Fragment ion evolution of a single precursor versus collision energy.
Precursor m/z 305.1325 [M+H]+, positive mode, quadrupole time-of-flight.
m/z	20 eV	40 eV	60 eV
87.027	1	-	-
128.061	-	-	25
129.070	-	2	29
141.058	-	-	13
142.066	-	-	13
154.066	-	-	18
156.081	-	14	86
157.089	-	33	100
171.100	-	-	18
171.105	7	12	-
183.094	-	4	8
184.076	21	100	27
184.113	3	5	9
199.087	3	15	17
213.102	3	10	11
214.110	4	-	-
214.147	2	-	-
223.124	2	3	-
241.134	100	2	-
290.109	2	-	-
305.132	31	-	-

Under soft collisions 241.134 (C15H17N2O+) leads; under hard collisions 157.089 (C11H11N+) leads.
Q: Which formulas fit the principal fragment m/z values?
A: 241.134 C15H17N2O+, 213.102 C13H13N2O+, 199.087 C12H11N2O+, 184.076 C12H10NO+, 157.089 C11H11N+, 156.081 C11H10N+, 154.066 C11H8N+, 142.066 C10H8N+
Q: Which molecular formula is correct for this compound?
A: C16H20N2O2S
Q: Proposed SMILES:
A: Cc1cc(C(=O)NCCCS(C)=O)c2nccc(C)c2c1
